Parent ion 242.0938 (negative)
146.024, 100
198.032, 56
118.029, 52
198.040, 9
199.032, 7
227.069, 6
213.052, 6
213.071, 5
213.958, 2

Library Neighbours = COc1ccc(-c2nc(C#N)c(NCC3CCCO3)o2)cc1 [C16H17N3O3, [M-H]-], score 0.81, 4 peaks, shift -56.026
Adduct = [M-H]-
Neutral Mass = 243.1008
Formula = C13H13N3O2
Precursor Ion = C13H12N3O2-
Fragments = 227.069 C12H9N3O2-, 213.052 C11H7N3O2-, 198.032 C10H4N3O2-
Smiles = CCNc1oc(-c2ccc(OC)cc2)nc1C#N
Instrument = Bruker timsTOF Pro 2
Collision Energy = 40 eV
Ccs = 159.3
